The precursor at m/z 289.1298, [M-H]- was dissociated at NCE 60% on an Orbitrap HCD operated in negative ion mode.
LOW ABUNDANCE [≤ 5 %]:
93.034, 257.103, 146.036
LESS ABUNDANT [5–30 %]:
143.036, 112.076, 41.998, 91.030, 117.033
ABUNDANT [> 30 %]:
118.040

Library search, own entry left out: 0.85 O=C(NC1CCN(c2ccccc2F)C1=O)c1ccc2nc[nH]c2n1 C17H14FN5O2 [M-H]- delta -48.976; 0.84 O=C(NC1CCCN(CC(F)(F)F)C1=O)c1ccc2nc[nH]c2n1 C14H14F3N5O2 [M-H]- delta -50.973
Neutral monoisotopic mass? 290.1379
Write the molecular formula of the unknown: C14H18N4O3
MS2 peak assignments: 143.036 C7H3N4-; 118.040 C6H4N3-; 112.076 C6H10NO-
Groups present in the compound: ester, amide, methoxy, pyridine, imidazole
Compound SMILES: c1nc2nccc(C(=O)NCCC(C)(C)C(=O)OC)c2[nH]1
